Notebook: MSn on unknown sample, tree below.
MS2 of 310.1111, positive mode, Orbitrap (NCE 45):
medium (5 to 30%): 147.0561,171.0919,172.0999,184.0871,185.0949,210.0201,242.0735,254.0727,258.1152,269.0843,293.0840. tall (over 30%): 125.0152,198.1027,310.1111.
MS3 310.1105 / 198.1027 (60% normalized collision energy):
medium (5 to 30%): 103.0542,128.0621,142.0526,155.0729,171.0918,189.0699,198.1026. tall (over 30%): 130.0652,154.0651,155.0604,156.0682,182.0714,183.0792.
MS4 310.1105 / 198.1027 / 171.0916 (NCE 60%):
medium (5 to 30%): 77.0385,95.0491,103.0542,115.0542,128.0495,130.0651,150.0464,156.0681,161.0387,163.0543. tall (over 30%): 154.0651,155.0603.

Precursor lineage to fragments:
C18H17ClN3+, minus C6H5Cl gives C12H12N3+, minus CHN gives C11H11N2+
Precursor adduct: [M+H]+
Formula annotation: C18H16ClN3
Predicted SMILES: Cc1cc2n(n1)C(c1ccc(Cl)cc1)Nc1c(C)cccc1-2
